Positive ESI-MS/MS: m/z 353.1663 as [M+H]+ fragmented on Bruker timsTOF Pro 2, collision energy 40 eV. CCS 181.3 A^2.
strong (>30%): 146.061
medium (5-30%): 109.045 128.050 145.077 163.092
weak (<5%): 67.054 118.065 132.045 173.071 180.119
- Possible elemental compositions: C21H21FN2O2 (+0.9 ppm), C16H24F4N2S (-1.7 ppm), C16H19F3N6 (-9.4 ppm); 57 CHNOPSFCl formulas within 10 ppm
- Provide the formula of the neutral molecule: C21H21FN2O2
- What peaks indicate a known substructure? 109.045 = fluorobenzyl
- Annotation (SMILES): C(=O)(CC1C(=O)Nc2ccccc21)NC1CCC(c2cccc(F)c2)C1
